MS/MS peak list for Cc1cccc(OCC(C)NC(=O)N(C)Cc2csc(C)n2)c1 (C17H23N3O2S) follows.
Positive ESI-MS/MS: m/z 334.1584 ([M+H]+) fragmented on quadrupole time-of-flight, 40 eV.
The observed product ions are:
143.0642 15 C6H11N2S+
112.0219 100 C5H6NS+
70.9954 9
Collision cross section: 179.1
